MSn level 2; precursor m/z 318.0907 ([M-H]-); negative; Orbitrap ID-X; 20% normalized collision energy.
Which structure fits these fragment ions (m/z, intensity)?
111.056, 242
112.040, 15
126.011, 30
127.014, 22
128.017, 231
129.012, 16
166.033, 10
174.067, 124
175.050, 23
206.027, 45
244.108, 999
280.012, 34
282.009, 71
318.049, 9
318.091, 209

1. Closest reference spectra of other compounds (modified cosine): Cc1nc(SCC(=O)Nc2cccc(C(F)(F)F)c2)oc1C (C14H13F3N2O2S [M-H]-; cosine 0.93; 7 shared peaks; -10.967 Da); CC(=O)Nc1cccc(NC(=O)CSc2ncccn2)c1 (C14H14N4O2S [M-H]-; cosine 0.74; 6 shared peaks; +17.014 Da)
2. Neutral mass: 319.0991
3. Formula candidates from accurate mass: C8H20ClFN5O3P (+1.1 ppm), C7H16ClF2N7O3 (+2.7 ppm), C15H17N3O3S (-3.4 ppm), C8H22N3O6PS (+4.0 ppm); 29 CHNOPSFCl formulas within 5 ppm
4. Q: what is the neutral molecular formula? C15H17N3O3S
5. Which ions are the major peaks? 206.027 C10H8NO2S-, 128.017 C5H6NOS-
6. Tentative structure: CC(=O)Nc1ccc(NC(=O)CSc2nc(C)c(C)o2)cc1
7. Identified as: N-[4-(acetylamino)phenyl]-2-[(4,5-dimethyl-1,3-oxazol-2-yl)sulfanyl]acetamide
